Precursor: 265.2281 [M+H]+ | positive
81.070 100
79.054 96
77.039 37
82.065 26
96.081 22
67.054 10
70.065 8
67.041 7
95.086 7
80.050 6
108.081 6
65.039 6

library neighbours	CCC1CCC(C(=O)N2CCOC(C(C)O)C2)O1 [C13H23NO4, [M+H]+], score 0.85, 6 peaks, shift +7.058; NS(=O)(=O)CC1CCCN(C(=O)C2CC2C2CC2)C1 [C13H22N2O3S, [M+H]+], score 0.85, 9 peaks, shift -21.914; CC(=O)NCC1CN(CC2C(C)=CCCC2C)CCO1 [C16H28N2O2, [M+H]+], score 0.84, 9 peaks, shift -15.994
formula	C16H28N2O
precursor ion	C16H29N2O+
fragments	96.081 C6H10N+, 82.065 C5H8N+, 81.070 C6H9+, 79.054 C6H7+, 77.039 C6H5+, 70.065 C4H8N+, 67.054 C5H7+, 67.041 C4H5N+
smiles	NC1CCC(C(=O)N2CCCCC2C2CCC2)CC1
instrument	Bruker timsTOF Pro 2
collision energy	60 eV
ccs	165.7
